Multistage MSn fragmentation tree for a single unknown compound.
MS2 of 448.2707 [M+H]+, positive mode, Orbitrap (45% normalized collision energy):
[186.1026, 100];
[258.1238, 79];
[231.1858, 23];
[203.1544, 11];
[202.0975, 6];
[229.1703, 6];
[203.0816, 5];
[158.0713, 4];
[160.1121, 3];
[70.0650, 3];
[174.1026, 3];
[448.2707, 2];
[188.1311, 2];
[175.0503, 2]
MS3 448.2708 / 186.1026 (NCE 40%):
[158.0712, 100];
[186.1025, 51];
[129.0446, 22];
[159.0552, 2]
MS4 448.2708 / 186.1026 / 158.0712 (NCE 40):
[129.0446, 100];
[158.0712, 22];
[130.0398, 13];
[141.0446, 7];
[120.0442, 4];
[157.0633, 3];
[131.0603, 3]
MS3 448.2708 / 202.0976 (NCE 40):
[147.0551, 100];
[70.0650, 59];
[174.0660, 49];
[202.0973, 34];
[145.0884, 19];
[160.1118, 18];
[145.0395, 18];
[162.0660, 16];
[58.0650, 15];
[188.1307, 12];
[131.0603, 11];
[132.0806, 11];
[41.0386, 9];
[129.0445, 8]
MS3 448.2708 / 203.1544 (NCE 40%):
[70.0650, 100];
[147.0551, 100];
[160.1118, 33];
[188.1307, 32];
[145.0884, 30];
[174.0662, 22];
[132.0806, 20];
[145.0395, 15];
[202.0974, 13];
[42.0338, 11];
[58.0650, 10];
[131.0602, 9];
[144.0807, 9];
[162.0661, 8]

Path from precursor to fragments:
C26H34N5O2+, minus C15H22N2O2 gives C11H12N3+, minus C2H4 gives C9H8N3+
C26H34N5O2+, minus C15H22N2O gives C11H12N3O+
C26H34N5O2+, minus C13H15N3O2 gives C13H19N2+
{"formula": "C26H33N5O2", "smiles": "c1(N2CCN(CCCNc3nc(C(=O)OCC)nc4ccccc34)CC2)cc(C)ccc1C", "name": "ethyl 4-({3-[4-(2,5-dimethylphenyl)piperazin-1-yl]propyl}amino)quinazoline-2-carboxylate"}
